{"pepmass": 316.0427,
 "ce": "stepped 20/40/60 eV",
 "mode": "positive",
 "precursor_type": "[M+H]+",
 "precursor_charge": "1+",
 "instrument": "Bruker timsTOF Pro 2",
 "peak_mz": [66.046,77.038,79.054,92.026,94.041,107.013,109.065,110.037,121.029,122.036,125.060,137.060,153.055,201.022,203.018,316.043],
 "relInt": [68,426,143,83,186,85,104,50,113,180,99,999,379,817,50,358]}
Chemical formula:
C11H13N3O4S2
SMILES:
COc1ccc(S(=O)(=O)Nc2nnc(C)s2)cc1OC
